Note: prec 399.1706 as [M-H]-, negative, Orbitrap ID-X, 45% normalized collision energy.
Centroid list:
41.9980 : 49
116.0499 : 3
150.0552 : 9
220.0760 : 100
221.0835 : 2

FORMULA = C25H24N2O3
SMILES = COc1ccc(C(CNC(=O)c2ccccc2OC)c2c[nH]c3ccccc23)cc1
